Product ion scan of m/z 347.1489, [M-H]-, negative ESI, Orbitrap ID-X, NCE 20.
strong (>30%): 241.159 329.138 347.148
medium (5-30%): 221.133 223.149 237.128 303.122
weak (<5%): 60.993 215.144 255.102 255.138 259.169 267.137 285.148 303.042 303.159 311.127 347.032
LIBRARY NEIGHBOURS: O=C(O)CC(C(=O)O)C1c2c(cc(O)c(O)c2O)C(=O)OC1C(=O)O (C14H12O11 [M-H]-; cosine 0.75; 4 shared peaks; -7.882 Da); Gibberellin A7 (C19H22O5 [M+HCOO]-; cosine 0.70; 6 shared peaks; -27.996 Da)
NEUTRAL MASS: 348.1573
FORMULA: C19H24O6
NP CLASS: Terpenoids / Diterpenoids
SMILES: C=C1CC23CC1CCC2C12OC(=O)C(C)(C(O)CC1O)C2C3C(=O)O
NAME: Gibberellin A54
MAIN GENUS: Gibberella
